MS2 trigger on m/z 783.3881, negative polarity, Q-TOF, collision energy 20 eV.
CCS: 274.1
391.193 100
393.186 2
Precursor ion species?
[2M-H]-
Neutral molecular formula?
C17H32N2O6S
